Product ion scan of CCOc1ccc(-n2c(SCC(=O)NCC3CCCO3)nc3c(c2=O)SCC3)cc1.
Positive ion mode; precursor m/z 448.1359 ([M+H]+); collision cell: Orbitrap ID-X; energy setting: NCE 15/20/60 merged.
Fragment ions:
85.0106  3.2; 112.0215  3.6 "C5H6NS+"; 140.0164  49.4 "C6H6NOS+"; 158.0270  4.2 "C6H8NO2S+"; 168.0114  25.7; 260.0742  4.0; 347.0518  100.0 "C16H15N2O3S2+"; 448.1350  11.8 "C21H26N3O4S2+"
